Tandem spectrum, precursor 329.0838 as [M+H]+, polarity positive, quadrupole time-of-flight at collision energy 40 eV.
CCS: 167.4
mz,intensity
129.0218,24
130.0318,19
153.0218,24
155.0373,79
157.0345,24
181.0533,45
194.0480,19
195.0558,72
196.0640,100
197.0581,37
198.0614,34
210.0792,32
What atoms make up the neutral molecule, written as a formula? C13H17ClN4O2S
Give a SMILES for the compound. NC(=O)CSCC(=O)N1CCN(c2ccc(Cl)cn2)CC1
